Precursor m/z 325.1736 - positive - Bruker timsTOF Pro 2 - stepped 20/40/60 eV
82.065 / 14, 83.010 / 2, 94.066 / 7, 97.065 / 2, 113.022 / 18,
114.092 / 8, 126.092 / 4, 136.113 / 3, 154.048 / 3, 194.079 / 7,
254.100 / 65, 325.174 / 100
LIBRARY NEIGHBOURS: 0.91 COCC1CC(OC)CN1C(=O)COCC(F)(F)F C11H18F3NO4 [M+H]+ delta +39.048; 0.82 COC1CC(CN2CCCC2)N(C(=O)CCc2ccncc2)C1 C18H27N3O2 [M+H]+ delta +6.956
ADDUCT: [M+H]+
CANDIDATE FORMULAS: C14H23F3N2O3 (+0.8 ppm), C16H27ClF2O2 (-1.4 ppm), C12H20F4N6 (-6.9 ppm), C13H29N2O3PS (+8.2 ppm); 33 CHNOPSFCl formulas within 10 ppm
FORMULA: C14H23F3N2O3
FRAGMENTS: 254.100 C10H15F3NO3+, 113.022 C3H4F3O+, 82.065 C5H8N+
NEUTRAL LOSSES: C4H9N (pyrrolidine) to 254.100
SMILES: COC1CC(CN2CCCC2)N(C(=O)COCC(F)(F)F)C1
